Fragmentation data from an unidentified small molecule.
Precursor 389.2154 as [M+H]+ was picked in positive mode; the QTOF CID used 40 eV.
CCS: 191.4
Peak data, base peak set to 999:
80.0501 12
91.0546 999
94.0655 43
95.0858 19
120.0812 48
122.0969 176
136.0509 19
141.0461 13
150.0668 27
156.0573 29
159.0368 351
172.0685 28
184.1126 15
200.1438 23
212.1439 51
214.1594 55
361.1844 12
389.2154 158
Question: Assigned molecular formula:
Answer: C21H26F2N4O
Question: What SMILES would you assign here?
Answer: Cn1cc(C(=O)NCC2CN(Cc3ccccc3)CC23CCC3)c(C(F)F)n1
